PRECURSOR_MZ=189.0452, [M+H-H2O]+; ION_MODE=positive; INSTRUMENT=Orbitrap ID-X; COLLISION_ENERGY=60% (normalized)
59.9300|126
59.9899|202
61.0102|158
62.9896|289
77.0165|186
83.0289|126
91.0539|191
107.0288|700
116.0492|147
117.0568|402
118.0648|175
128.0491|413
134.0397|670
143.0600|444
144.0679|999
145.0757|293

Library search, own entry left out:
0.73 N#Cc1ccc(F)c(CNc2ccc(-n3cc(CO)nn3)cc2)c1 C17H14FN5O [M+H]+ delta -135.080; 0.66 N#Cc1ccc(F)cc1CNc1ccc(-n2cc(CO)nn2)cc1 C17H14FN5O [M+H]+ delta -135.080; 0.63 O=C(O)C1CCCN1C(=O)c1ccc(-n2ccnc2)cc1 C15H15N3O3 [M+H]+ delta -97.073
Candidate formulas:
C7H11ClF4 (-0.3 ppm), C13H6N2O (+2.3 ppm), C10H7FN2O2 (-3.2 ppm); 4 CHNOPSFCl formulas within 5 ppm
Anyone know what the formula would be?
C10H7FN2O2
